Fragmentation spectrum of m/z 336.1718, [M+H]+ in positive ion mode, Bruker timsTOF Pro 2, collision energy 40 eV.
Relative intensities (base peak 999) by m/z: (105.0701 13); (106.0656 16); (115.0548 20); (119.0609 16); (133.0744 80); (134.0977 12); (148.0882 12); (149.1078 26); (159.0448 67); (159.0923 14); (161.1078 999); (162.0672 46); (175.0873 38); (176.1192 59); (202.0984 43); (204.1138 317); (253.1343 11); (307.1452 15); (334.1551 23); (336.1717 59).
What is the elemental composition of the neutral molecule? C20H21N3O2. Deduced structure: O=C(NCc1ccc(N2CCCC2)nc1)C1=Cc2ccccc2OC1. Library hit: N-{[6-(pyrrolidin-1-yl)pyridin-3-yl]methyl}-2H-chromene-3-carboxamide.
